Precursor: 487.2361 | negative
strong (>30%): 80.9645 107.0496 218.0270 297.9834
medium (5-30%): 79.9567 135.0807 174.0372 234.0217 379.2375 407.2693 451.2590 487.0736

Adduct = [M+Cl]-
Formula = C27H36N2O4
Fragments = 451.2590 C27H35N2O4-; 407.2693 C26H35N2O2-; 135.0807 C9H11O-; 107.0496 C7H7O-
Np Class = Terpenoids / Diterpenoids
Smiles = CCOc1cc(CC(=O)NC(CC(C)C)c2ccccc2N2CCCCC2)ccc1C(=O)O
Name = Repaglinide
Reported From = Salvia regla
Instrument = Orbitrap ID-X
Collision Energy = merged NCE 20/30/60
